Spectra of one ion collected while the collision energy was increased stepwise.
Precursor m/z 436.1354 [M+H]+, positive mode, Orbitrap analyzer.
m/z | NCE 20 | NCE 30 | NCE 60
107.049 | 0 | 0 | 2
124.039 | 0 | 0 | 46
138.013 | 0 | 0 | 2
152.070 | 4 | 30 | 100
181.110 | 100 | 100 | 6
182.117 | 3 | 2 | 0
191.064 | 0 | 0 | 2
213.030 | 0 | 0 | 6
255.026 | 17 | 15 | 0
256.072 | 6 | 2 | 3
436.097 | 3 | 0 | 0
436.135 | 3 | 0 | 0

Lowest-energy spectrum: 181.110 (C10H15NO2+) on top. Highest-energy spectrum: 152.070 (C8H10NO2+) on top.
1. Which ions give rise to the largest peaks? 255.026 C10H11N2O2S2+; 181.110 C10H15NO2+; 152.070 C8H10NO2+
2. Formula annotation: C20H25N3O4S2
3. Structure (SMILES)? CCOc1ccc(OCC)c(NS(=O)(=O)c2c(C)sc(C)c2-c2cc(C)[nH]n2)c1
